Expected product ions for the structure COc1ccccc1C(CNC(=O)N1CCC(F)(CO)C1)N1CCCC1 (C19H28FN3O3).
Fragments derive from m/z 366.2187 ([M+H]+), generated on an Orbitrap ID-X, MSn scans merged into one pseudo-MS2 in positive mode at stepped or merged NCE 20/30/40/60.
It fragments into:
53.0385 (105, C4H5+), 55.0542 (159, C4H7+), 65.0385 (421, C5H5+), 73.0447 (328, C4H6F+), 82.0650 (96, C5H8N+), 85.0447 (98, C5H6F+), 91.0541 (999, C7H7+), 93.0698 (107, C7H9+), 109.0647 (162, C7H9O+), 118.0650 (184, C8H8N+), 120.0818 (178, C5H11FNO+), 121.0647 (837, C8H9O+), 146.0611 (898, C6H9FNO2+), 150.0913 (334, C9H12NO+), 176.0706 (326, C10H10NO2+), 295.1454 (366, C15H20FN2O3+)
